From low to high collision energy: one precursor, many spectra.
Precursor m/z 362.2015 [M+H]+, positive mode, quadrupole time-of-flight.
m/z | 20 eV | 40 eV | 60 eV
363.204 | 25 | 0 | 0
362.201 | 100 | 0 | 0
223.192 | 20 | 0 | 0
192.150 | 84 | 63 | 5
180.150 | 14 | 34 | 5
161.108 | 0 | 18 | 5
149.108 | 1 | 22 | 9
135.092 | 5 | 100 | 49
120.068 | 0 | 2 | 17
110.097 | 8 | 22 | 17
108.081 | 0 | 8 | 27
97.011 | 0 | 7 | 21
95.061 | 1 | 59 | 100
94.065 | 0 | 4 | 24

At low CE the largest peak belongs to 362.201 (C18H28N5OS+); by high CE, 95.061 (C5H7N2+) is largest.
1. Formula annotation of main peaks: 223.192 C12H23N4+; 192.150 C11H18N3+; 180.150 C10H18N3+; 161.108 C10H13N2+; 149.108 C9H13N2+; 135.092 C8H11N2+; 120.068 C7H8N2+; 110.097 C7H12N+
2. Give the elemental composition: C18H27N5OS
3. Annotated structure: CN(CC1CCCN(C)C1c1cnn(C)c1)C(=O)NCc1ccsc1
